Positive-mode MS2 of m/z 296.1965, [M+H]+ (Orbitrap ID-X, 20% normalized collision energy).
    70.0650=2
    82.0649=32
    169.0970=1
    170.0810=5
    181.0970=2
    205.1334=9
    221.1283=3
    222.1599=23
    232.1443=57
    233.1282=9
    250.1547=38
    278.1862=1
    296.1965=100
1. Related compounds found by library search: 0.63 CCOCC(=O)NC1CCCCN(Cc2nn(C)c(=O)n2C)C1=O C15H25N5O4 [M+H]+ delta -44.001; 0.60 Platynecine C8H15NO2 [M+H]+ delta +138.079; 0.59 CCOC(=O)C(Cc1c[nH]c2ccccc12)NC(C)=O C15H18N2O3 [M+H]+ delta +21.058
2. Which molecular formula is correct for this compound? C15H25N3O3
3. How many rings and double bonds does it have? 5
4. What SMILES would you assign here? CCOC1CN(C(=O)c2coc(C(C)(C)C)n2)CC1CN
5. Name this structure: rac-1-[(3R,4S)-1-(2-tert-butyl-1,3-oxazole-4-carbonyl)-4-ethoxypyrrolidin-3-yl]methanamine
